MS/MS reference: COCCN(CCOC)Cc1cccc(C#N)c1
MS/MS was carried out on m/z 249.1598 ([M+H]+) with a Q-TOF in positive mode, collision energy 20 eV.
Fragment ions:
[217.134:1.000 C13H17N2O+, 249.160:0.572 C14H21N2O2+, 116.050:0.373 C8H6N+, 185.108:0.070 C12H13N2+, 102.092:0.069 C5H12NO+, 100.076:0.036 C5H10NO+, 132.103:0.030 C6H14NO2+, 159.092:0.023 C10H11N2+, 70.066:0.022 C4H8N+]
Ion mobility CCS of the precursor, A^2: 157.4
